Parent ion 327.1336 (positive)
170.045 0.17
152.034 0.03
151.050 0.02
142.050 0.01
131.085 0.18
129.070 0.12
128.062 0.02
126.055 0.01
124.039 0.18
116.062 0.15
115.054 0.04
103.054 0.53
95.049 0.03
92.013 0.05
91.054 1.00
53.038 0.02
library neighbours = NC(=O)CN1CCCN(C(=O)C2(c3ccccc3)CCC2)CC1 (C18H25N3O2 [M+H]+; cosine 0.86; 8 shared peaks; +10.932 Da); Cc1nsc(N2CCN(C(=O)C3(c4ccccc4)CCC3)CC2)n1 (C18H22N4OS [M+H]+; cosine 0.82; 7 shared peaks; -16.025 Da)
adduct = [M+H]+
candidate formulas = C18H18N2O4 (-1.0 ppm), C11H24ClN4O3P (-3.5 ppm), C13H21F3N2O2S (-3.9 ppm), C18H21ClF2O (+4.4 ppm); 27 CHNOPSFCl formulas within 5 ppm
formula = C18H18N2O4
groups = carboxylic acid, amide, methoxy, benzene ring, pyridine
smiles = c1(C(=O)NCC2(c3ccccc3)CC2)cc(OC)cc(C(=O)O)n1
instrument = Orbitrap ID-X
collision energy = 60% (normalized)
